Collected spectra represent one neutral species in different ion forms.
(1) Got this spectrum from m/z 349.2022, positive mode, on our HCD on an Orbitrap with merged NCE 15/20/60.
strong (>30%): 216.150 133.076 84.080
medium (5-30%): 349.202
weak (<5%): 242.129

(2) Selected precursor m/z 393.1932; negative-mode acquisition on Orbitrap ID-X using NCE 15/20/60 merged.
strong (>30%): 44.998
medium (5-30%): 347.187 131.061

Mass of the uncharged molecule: 348.1949 from 349.2022 as [M+H]+, 348.1950 from 393.1932 as [M+HCOO]-.
Question: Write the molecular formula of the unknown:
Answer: C21H24N4O
Question: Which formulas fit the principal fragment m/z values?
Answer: from the [M+HCOO]- precursor, 347.187 C21H23N4O-
Question: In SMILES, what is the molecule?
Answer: Cn1c(C2CCCCN2C(=O)NCc2ccccc2)nc2ccccc21
Question: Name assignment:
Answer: N-benzyl-2-(1-methyl-1H-1,3-benzodiazol-2-yl)piperidine-1-carboxamide
